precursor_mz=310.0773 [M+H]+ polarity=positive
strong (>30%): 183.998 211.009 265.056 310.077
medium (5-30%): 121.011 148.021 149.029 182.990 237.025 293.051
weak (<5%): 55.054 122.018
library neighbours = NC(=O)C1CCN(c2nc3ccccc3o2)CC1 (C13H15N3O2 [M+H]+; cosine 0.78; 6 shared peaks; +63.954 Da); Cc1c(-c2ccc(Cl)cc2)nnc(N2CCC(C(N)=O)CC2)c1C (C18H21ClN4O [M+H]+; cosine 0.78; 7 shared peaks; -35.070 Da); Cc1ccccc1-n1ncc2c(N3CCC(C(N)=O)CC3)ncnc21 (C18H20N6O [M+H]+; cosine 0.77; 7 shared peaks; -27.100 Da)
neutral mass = 309.0703
formula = C14H16ClN3OS
rdbe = 8
smiles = Cc1cc(Cl)cc2sc(N3CCC(C(N)=O)CC3)nc12
instrument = Orbitrap ID-X, MSn scans merged into one pseudo-MS2
collision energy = merged NCE 20/40/45/60
